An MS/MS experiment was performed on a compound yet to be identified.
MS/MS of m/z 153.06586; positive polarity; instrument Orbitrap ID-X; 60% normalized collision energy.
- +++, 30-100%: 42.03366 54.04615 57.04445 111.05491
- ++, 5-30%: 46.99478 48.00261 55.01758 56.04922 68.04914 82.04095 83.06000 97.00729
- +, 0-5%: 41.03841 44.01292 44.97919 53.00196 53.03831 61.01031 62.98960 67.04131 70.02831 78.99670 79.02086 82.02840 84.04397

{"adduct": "[M+H-H2O]+", "neutral_mass": "170.0691", "precursor_ion": "C7H9N2O2+", "fragments": "111.05491 C5H7N2O+, 83.06000 C4H7N2+, 82.04095 C5H6O+, 68.04914 C4H6N+, 57.04445 C2H5N2+, 56.04922 C3H6N+, 54.04615 C4H6+, 42.03366 C2H4N+", "formula": "C7H10N2O3", "rdbe": "4", "groups": "carboxylic acid, lactam", "smiles": "CC1=NNC(=O)C1CCC(=O)O"}
